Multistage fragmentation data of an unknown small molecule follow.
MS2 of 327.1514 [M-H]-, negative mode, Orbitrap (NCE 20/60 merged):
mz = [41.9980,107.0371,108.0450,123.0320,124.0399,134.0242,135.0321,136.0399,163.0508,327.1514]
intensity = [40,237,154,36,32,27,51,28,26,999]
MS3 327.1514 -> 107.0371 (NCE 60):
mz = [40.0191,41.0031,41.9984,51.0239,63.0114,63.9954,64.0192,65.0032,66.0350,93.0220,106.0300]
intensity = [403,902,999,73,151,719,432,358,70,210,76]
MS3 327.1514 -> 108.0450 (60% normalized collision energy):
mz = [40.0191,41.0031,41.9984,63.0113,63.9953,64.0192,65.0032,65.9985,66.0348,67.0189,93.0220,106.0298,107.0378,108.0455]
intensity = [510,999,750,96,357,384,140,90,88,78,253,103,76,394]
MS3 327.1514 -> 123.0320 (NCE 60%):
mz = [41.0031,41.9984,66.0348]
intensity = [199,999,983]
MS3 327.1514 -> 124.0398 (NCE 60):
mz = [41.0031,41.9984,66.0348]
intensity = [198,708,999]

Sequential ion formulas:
C19H20FN2O2- -(C13H15FNO)-> C6H5NO-
C19H20FN2O2- -(C13H14FNO)-> C6H6NO-
C19H20FN2O2- -(C13H15FN)-> C6H5NO2-
C19H20FN2O2- -(C13H14FN)-> C6H6NO2-
1. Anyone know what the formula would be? C19H21FN2O2
2. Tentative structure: Cc1cc(=O)[nH]cc1C(=O)N1CCCC(c2ccc(F)cc2)CC1
